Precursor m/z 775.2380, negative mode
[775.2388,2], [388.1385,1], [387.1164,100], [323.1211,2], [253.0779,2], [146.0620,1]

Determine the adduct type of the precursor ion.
[2M-H]-
What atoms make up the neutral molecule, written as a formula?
C20H18F2N2O4
In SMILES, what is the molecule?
CNC(=O)CN(Cc1ccc(C(F)F)cc1)C(=O)c1cccc2c1OC(=O)C2
MS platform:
Bruker timsTOF Pro 2
Energy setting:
40 eV
Collision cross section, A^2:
266.4
